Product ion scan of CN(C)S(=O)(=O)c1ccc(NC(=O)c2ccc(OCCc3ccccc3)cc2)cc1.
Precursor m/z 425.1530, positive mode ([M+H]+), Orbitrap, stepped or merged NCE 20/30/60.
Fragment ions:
79.0538(31); 103.0538(22); 105.0695(999); 121.0280(140); 225.0910(731); 300.1390(21)
380.0953(134); 425.1529(337)
